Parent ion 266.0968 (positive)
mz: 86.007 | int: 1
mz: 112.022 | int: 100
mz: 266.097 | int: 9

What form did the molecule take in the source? [M+H]+. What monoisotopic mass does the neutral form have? 265.0885. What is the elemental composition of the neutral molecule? C12H15N3O2S. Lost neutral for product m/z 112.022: C7H10N2O2. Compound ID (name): 3-(propan-2-yl)-N-[(1S)-1-(1,3-thiazol-2-yl)ethyl]-1,2-oxazole-5-carboxamide. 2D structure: CC(C)c1cc(C(=O)NC(C)c2nccs2)on1. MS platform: Bruker timsTOF Pro 2. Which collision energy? stepped 20/40/60 eV.
